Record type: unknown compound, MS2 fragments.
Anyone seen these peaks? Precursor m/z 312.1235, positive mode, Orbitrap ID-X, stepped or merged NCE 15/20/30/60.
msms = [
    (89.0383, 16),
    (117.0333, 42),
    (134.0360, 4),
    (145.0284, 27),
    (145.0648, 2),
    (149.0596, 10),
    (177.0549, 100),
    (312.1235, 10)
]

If [M+H-H2O]+ is correct, the neutral compound is 312.1235 + 17.0033 = 329.1268 Da.
Note: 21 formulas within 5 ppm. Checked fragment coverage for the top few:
C11H19N7O3S -0.7 ppm, 100%
C18H19NO5 +1.4 ppm, 100%
C15H20FNO6 -2.1 ppm, 100%
C13H20ClN5O3 +4.0 ppm, 100%
Fragment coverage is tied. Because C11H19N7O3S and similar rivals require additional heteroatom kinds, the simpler C18H19NO5 is chosen (+1.4 ppm; RDBE 10).
MS2 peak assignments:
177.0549 C10H9O3+, loss of C8H9NO; feruloyl acylium
149.0596 C9H9O2+, loss of C9H9NO2
145.0284 C9H5O2+, loss of C9H13NO2
134.0360 C8H6O2+, loss of C10H12NO2
117.0333 C8H5O+, loss of C10H13NO3
89.0383 C7H5+, loss of C11H13NO4
Which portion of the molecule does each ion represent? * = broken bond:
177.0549 *C(=O)C=Cc1ccc(O)c(OC)c1
149.0596 *C=Cc1ccc(O)c(OC)c1
145.0284 *C(=O)C=Cc1ccc(O)c(*)c1
134.0360 *C=Cc1ccc(O)c(O*)c1
Chemical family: Phenylpropanoids and polyketides > Cinnamic acids and derivatives > Hydroxycinnamic acids and derivatives
The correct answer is N-trans-Feruloyloctopamine, C18H19NO5, SMILES C(O)(CNC(=O)C=Cc1ccc(O)c(OC)c1)c1ccc(O)cc1.
